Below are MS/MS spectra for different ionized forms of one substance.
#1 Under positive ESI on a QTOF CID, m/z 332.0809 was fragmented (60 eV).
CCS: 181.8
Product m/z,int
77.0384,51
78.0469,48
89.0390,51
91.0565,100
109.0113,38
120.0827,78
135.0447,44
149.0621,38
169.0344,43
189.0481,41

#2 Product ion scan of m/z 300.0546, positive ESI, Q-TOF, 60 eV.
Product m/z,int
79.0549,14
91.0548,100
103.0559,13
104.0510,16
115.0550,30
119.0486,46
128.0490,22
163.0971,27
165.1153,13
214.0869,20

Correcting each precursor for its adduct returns 331.0736 from 332.0809 as [M+H]+, 331.0735 from 300.0546 as [M+H-CH3OH]+.
{"formula": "C13H17NO7S", "fragments": "from the [M+H]+ precursor, 135.0447 C8H7O2+; 109.0113 C6H5S+; 89.0390 C7H5+; 77.0384 C6H5+", "smiles": "COC(=O)c1cccc(S(=O)(=O)NCC(C)(O)C(=O)O)c1C"}
